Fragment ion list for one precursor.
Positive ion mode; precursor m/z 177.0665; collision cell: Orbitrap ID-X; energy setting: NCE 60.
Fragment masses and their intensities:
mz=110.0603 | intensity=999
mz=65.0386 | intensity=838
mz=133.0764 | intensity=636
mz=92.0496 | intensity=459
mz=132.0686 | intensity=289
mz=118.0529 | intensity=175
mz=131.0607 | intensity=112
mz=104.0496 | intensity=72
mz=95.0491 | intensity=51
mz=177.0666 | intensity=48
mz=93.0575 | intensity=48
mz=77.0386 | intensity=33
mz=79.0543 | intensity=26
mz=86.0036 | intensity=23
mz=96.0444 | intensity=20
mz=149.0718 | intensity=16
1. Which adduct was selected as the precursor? [M+H]+
2. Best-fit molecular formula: C9H8N2O2
3. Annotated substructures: carboxylic acid; pyridine; imidazole
4. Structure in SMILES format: C(=O)(O)c1cnc2cc(C)ccn12
